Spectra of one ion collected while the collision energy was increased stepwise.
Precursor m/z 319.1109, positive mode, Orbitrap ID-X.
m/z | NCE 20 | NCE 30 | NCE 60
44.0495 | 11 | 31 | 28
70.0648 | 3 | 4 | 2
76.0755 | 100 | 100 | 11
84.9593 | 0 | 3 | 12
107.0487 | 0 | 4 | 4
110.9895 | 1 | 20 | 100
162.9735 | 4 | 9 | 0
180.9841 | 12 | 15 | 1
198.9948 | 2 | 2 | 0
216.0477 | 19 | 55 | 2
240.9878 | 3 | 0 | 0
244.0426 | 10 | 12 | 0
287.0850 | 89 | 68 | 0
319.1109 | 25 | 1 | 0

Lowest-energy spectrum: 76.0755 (C3H10NO+) on top. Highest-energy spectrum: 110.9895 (C5H3OS+) on top.
{"adduct": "[M+H]+", "fragments": "287.0850 C15H15N2O2S+, 244.0426 C13H10NO2S+, 216.0477 C12H10NOS+, 110.9895 C5H3OS+, 76.0755 C3H10NO+, 44.0495 C2H6N+", "formula": "C16H18N2O3S", "smiles": "COCCNC(=O)Cc1ccc(NC(=O)c2ccsc2)cc1"}
